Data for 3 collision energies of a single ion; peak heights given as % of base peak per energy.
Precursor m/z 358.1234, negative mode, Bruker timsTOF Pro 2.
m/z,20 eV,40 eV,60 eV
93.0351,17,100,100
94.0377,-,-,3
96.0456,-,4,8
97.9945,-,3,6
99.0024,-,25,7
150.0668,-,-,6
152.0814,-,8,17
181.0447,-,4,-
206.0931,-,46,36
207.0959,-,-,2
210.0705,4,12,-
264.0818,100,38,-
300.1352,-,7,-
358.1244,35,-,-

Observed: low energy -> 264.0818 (C12H14N3O2S-) base peak; high energy -> 93.0351 (C6H5O-) base peak.
- Which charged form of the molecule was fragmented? [M-H]-
- Peak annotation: 264.0818 C12H14N3O2S-, 210.0705 C9H12N3OS-, 99.0024 C3H3N2S-, 93.0351 C6H5O-
- What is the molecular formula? C18H21N3O3S
- Which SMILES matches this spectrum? O=C(Nc1nccs1)C1CCCN(C(=O)CCOc2ccccc2)C1
